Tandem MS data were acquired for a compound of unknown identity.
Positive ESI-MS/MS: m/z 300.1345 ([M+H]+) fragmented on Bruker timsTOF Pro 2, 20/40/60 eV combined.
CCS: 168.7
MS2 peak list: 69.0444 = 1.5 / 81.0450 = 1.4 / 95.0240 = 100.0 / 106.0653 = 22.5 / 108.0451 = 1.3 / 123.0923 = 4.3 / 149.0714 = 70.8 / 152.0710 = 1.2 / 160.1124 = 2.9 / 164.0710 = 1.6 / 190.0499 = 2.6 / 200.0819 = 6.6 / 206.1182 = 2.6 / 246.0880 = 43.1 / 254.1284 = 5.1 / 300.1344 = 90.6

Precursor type [M+H]+; M(neutral) = 300.1345 - 1.0073 = 299.1272 Da.
Filtering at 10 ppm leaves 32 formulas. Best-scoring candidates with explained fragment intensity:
C16H17N3O3 +0.8 ppm, 100%
C9H17N9OS -1.5 ppm, 95%
C11H18ClN7O +3.6 ppm, 96%
C10H18N7O2P +4.2 ppm, 100%
C9H14FN9O2 +5.9 ppm, 100%
Equal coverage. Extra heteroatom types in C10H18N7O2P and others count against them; C16H17N3O3 stands (+0.8 ppm, RDBE 10).
Here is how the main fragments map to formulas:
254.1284 C15H16N3O+, loss of formic acid (or H2O + CO) (CH2O2)
246.0880 C12H12N3O3+, loss of C4H6
200.0819 C11H10N3O+, loss of C5H8O2
149.0714 C8H9N2O+, loss of C8H9NO2
123.0923 C7H11N2+, loss of C9H7NO3
106.0653 C7H8N+, loss of C9H10N2O3
95.0240 C4H3N2O+, loss of C12H15NO2
Cleaved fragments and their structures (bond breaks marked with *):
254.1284 *Cc1ccc(NC(=O)c2cnn(CC3CC3)c2)cc1
246.0880 *n1cc(C(=O)Nc2ccc(CC(=O)O)cc2)cn1
149.0714 *C(=O)c1cnn(CC2CC2)c1
123.0923 *c1cnn(CC2CC2)c1
The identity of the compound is O=C(O)Cc1ccc(NC(=O)c2cnn(CC3CC3)c2)cc1, formula C16H17N3O3.
